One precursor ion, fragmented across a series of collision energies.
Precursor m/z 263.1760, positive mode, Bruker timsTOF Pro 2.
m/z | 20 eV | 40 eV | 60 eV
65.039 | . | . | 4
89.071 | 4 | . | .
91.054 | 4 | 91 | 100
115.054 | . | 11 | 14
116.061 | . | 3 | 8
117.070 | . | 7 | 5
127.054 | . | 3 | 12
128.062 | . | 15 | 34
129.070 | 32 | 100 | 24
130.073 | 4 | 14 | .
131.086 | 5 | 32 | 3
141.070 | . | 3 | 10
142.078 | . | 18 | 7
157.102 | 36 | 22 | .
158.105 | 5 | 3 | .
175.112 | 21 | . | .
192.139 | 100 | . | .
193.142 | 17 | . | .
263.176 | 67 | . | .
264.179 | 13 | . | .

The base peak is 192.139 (C12H18NO+) when the collision energy is low and 91.054 (C7H7+) when it is high.
{"adduct": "[M+H]+", "fragments": "192.139 C12H18NO+; 175.112 C12H15O+; 157.102 C12H13+; 142.078 C11H10+; 131.086 C10H11+; 129.070 C10H9+; 128.062 C10H8+; 127.054 C10H7+", "formula": "C15H22N2O2", "smiles": "CC(N)C(=O)NCC1(c2ccccc2)CCOCC1"}
